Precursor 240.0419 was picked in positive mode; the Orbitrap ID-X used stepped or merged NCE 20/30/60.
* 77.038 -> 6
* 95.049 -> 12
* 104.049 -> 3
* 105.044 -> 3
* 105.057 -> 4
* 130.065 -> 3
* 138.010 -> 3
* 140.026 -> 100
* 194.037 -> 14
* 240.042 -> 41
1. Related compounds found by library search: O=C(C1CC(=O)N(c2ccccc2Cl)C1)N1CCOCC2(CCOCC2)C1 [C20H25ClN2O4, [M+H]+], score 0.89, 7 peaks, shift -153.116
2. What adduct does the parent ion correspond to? [M+H]+
3. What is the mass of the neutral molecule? 239.0349
4. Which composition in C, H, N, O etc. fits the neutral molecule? C11H10ClNO3
5. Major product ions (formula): 194.037 C10H9ClNO+, 140.026 C7H7ClN+, 138.010 C7H5ClN+, 130.065 C9H8N+, 105.057 C7H7N+, 104.049 C7H6N+, 77.038 C6H5+
6. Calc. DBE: 7
7. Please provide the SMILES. O=C(O)C1CC(=O)N(c2ccccc2Cl)C1
